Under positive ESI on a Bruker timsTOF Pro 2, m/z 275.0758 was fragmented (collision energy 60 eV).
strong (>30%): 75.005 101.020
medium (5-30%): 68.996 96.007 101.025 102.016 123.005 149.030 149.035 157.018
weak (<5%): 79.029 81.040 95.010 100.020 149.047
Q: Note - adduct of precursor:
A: [M+H]+
Q: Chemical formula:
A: C10H9F3N4O2
Q: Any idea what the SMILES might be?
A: CCc1noc(Cn2nc(C(F)(F)F)ccc2=O)n1
Q: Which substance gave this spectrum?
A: 2-[(3-ethyl-1,2,4-oxadiazol-5-yl)methyl]-6-(trifluoromethyl)-2,3-dihydropyridazin-3-one
